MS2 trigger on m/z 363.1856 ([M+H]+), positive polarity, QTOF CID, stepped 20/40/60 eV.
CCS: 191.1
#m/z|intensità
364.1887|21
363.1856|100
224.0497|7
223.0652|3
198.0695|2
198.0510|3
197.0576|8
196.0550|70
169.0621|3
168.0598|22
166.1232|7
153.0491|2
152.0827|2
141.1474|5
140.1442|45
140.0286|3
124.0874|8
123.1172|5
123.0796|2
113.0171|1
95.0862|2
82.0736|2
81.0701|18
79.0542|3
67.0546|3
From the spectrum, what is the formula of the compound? C18H26N4O2S. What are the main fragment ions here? 196.0550 C8H10N3OS+, 168.0598 C7H10N3S+, 166.1232 C10H16NO+, 140.1442 C9H18N+, 81.0701 C6H9+. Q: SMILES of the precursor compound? C1CCCC2CCCN(C(=O)Cc3csc(N4CCCNC4=O)n3)C12.
